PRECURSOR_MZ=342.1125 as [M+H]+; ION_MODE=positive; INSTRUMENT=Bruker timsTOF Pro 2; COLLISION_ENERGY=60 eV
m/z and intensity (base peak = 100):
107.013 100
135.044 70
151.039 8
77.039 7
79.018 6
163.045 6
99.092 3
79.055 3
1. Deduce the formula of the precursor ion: C14H20N3O5S+
2. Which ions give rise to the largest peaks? 163.045 C9H9NS+; 135.044 C8H7O2+; 107.013 C6H3O2+; 99.092 C5H11N2+; 79.055 C6H7+; 79.018 C5H3O+; 77.039 C6H5+
3. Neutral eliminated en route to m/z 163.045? C5H11N2O5
4. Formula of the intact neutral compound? C14H19N3O5S
5. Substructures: sulfonamide, urea, benzene ring
6. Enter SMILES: NC(=O)N1CCCN(S(=O)(=O)c2ccc3c(c2)OCCO3)CC1
7. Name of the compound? 4-(2,3-dihydro-1,4-benzodioxine-6-sulfonyl)-1,4-diazepane-1-carboxamide
